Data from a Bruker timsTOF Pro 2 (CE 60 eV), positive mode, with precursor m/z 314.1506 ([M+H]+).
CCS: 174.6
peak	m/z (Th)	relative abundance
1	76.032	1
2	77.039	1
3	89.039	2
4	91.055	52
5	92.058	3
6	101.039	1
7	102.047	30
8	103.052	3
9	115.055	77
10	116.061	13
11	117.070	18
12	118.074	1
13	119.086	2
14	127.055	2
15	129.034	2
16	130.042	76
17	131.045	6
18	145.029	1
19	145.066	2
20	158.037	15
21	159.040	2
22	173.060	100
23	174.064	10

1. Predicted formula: C17H19N3O3
2. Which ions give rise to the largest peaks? 173.060 C11H9O2+, 115.055 C9H7+, 91.055 C7H7+
3. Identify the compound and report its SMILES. CCc1ccc2occ(C(=O)NC(C)(C)c3noc(C)n3)c2c1
4. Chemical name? 5-ethyl-N-[2-(5-methyl-1,2,4-oxadiazol-3-yl)propan-2-yl]-1-benzofuran-3-carboxamide
